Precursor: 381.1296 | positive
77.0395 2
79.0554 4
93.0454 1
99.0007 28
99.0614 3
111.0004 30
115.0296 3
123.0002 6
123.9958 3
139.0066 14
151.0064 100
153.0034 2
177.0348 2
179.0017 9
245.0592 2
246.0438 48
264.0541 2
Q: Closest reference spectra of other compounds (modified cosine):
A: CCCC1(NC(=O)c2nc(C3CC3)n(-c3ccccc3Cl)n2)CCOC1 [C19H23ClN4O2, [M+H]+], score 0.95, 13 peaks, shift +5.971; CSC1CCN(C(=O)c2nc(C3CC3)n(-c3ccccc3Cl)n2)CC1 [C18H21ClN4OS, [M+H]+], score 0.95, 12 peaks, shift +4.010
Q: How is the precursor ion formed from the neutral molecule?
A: [M+H]+
Q: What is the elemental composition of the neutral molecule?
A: C18H19ClF2N4O
Q: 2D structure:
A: FC1(F)CCC(NC(=O)c2nc(C3CC3)n(-c3ccccc3Cl)n2)CC1
Q: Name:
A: 1-(2-chlorophenyl)-5-cyclopropyl-N-(4,4-difluorocyclohexyl)-1H-1,2,4-triazole-3-carboxamide
Q: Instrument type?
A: Bruker timsTOF Pro 2
Q: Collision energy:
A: 60 eV
Q: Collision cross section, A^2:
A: 195.3
